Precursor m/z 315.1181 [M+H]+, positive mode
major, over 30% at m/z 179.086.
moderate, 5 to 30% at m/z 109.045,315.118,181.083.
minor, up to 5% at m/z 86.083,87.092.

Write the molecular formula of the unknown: C14H19FN2O3S. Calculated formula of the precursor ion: C14H20FN2O3S+. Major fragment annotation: 109.045 C7H6F+. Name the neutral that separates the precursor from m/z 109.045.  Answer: C7H14N2O3S. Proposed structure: O=C(Cc1ccccc1F)N1CCN(S(=O)(=O)CC)CC1. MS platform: Bruker timsTOF Pro 2. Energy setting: 20 eV. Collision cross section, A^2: 164.8.
